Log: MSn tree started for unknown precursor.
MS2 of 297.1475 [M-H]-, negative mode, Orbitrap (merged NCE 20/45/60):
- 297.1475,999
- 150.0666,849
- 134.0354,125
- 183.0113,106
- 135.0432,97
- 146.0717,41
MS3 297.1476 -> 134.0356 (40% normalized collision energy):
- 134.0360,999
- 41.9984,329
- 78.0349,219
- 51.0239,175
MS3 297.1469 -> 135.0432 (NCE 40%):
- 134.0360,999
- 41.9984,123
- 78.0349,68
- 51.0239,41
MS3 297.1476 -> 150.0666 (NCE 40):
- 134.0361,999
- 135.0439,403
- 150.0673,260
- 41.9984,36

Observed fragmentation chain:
C15H17N6O- -(C9H13N3)-> C6H4N3O-
C15H17N6O- -(C8H9N3)-> C7H8N3O-
Best-fit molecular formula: C15H18N6O. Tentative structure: C(=O)(Nc1cc(C(C)C)[nH]n1)c1cnc2c(c1)c(C)nn2C.
